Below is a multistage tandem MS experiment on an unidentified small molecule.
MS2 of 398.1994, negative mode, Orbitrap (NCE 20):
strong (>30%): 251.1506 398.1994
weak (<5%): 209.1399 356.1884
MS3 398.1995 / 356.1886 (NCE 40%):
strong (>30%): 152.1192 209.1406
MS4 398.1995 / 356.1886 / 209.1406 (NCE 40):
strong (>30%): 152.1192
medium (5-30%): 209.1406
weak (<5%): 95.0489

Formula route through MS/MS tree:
C21H25FN5O2-, minus C2H2O gives C19H23FN5O-, minus C9H6FN gives C10H17N4O-
Adduct: [M-H]-
Formula: C21H26FN5O2
Smiles: CC(=O)NC(Cc1c[nH]c2cc(F)ccc12)C(=O)Nc1cc(CC(C)(C)C)[nH]n1
